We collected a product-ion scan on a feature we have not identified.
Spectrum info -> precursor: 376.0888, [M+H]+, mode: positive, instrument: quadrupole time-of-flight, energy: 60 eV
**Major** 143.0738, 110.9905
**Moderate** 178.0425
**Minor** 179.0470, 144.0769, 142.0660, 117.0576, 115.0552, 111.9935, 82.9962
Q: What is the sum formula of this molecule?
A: C18H18ClN3O2S
Q: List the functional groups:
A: amide; benzene ring; indole; thiophene; aryl chloride
Q: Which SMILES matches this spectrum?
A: CC(NC(=O)c1cccs1)C(=O)NCCc1c[nH]c2ccc(Cl)cc12
